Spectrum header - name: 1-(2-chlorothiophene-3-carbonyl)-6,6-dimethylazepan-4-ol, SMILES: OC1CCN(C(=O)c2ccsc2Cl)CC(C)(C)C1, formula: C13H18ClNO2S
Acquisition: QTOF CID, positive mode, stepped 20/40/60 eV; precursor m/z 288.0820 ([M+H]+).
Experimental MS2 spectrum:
strong (>30%): 144.952 [C5H2ClOS+]
medium (5-30%): 72.985 116.957 [C4H2ClS+] 270.072 [C13H17ClNOS+] 288.083 [C13H19ClNO2S+]
weak (<5%): 81.988 [C4H2S+]
